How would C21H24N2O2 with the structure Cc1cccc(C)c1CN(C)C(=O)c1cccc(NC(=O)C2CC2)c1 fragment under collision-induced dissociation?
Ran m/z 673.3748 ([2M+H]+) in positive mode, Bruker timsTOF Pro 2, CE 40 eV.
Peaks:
mass	119.0863	188.0714	219.1129	231.1133	337.1916
I	31.5	27.2	2.4	19.3	100.0
Collision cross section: 261.2
